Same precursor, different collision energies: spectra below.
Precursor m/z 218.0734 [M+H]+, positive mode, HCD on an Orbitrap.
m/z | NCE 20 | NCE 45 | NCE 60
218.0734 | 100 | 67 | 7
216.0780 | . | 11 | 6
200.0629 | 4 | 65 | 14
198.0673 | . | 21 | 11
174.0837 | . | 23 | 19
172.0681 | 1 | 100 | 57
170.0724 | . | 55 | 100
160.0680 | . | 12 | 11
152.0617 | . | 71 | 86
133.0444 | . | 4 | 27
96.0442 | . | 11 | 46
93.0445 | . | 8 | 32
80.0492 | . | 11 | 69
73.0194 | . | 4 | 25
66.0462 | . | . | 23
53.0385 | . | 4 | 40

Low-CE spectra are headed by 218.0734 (C8H10F2N3O2+); high-CE spectra are headed by 170.0724 (C7H9FN3O+).
{"fragments": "200.0629 C8H8F2N3O+, 198.0673 C8H9FN3O2+, 174.0837 C7H10F2N3+, 172.0681 C7H8F2N3+, 170.0724 C7H9FN3O+, 160.0680 C6H8F2N3+, 152.0617 C7H7FN3+, 133.0444 C4H5F2N3+", "formula": "C8H9F2N3O2", "smiles": "O=C(O)C1CCc2nnc(C(F)F)n2C1"}
